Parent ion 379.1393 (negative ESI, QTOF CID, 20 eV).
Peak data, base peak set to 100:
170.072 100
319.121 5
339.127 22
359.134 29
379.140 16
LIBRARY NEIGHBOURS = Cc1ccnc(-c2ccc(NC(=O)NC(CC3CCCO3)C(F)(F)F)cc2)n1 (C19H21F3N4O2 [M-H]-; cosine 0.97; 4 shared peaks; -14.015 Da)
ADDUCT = [M-H]-
CANDIDATE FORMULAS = C18H19F3N4O2 (+1.5 ppm), C14H26FN4O3PS (+4.9 ppm), C10H27Cl2FN8S (+6.7 ppm); 109 CHNOPSFCl formulas within 10 ppm
FORMULA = C18H19F3N4O2
NEUTRAL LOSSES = FH (hydrogen fluoride) to 359.134
SMILES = O=C(Nc1cnc(-c2ccccc2)nc1)NC(CC1CCCO1)C(F)(F)F
NAME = 1-(2-phenylpyrimidin-5-yl)-3-[1,1,1-trifluoro-3-(oxolan-2-yl)propan-2-yl]urea
